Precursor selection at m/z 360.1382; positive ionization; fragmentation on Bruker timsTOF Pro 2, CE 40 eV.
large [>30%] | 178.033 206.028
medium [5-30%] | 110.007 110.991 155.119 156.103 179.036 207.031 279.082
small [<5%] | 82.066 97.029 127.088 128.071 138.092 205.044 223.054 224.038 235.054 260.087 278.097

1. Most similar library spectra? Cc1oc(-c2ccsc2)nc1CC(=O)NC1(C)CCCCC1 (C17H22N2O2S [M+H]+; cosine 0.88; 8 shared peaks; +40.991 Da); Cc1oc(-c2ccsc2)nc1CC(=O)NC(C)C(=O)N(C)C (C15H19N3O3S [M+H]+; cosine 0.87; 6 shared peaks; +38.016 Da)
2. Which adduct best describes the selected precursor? [M+H]+
3. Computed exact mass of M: 359.1304
4. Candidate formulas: C9H23FN7O3PS (+1.3 ppm), C18H21N3O3S (+1.6 ppm), C10H26ClN7OS2 (-5.4 ppm), C11H18FN9O2S (+5.9 ppm), C18H18FN3O4 (+7.8 ppm); 80 CHNOPSFCl formulas within 10 ppm
5. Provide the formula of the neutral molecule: C18H21N3O3S
6. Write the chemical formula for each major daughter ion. 278.097 C13H16N3O2S+; 260.087 C13H14N3OS+; 206.028 C10H8NO2S+; 205.044 C10H9N2OS+; 178.033 C9H8NOS+; 155.119 C8H15N2O+
7. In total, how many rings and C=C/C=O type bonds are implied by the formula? 10
8. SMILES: Cc1oc(-c2ccsc2)nc1CC(=O)N1CC(NC(=O)C2CCC2)C1
